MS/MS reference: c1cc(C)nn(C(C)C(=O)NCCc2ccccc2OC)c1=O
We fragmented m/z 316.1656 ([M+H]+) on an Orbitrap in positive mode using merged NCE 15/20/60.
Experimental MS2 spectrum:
high (over 30%)	137.0712 [C7H9N2O+],165.0657 [C8H9N2O2+]
mid (5 to 30%)	111.0556 [C5H7N2O+],152.1068 [C9H14NO+]
low (up to 5%)	96.0446 [C5H6NO+],135.0805 [C9H11O+]
